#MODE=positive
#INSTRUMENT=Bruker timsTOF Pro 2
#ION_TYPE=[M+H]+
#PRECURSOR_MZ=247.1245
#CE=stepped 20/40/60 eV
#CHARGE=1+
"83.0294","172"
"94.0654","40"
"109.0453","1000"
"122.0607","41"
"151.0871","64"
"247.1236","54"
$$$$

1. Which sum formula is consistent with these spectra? C14H15FN2O
2. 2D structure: N#CC1(C(=O)NCc2ccccc2F)CCCC1
